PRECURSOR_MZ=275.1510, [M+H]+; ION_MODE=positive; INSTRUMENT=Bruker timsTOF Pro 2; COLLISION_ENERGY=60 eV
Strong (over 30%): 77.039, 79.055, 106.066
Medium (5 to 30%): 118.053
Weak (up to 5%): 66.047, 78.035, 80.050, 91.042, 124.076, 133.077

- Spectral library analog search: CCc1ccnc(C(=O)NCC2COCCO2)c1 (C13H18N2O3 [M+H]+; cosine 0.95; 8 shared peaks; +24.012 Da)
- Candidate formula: C14H18N4O2
- Exercise: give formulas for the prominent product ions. 118.053 C7H6N2+, 106.066 C7H8N+, 77.039 C6H5+
- Substructure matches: amide; pyridine
- Elucidated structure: CCc1ccnc(C(=O)NC(C)(C)c2noc(C)n2)c1
